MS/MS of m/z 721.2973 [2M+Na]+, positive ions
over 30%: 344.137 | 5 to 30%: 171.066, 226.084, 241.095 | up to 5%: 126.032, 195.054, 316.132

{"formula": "C19H19N5O2", "rdbe": "13", "smiles": "COc1ccc2c(c1)CCN2C(=O)C(C)n1nnc(-c2ccccc2)n1", "instrument": "Bruker timsTOF Pro 2", "collision_energy": "60 eV", "ccs": "259.4"}
